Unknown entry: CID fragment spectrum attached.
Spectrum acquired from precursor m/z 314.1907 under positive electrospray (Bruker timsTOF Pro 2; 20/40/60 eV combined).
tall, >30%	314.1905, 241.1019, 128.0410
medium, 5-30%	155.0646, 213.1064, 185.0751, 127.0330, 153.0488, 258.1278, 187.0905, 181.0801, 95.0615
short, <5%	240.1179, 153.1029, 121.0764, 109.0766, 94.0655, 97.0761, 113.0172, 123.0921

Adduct [M+H]+ -> M = 314.1907 - 1.0073 = 313.1834 Da
22 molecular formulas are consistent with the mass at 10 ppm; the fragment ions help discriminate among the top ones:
C13H21F2N7 +2.5 ppm, 43%
C15H27N3O2S +3.3 ppm, 98%
C14H29ClFNO3 +4.5 ppm, 76%
C13H29FNO4P +5.1 ppm, 59%
m/z 128.0410 is explained by C15H27N3O2S as C5H8N2S+; no subformula of C14H29ClFNO3 matches it.
C15H27N3O2S explains the most fragment signal, so it is taken as the formula (+3.3 ppm, 4 rings plus double bonds).
The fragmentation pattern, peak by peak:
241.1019 C11H17N2O2S+, loss of C4H11N
213.1064 C10H17N2OS+, loss of C5H11NO
185.0751 C8H13N2OS+, loss of C7H15NO
155.0646 C7H11N2S+, loss of C8H17NO2
128.0410 C5H8N2S+, loss of C10H20NO2
Parts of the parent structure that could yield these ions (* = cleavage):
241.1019 *C(=O)C(C)Sc1nc(C)c(C)n1CCOC
213.1064 *C(C)Sc1nc(C)c(C)n1CCOC
185.0751 *Sc1nc(C)c(C)n1CCOC
128.0410 *Sc1nc(C)c(C)n1*
Conclusion: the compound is COCCn1c(SC(C)C(=O)NC(C)(C)C)nc(C)c1C, formula C15H27N3O2S.
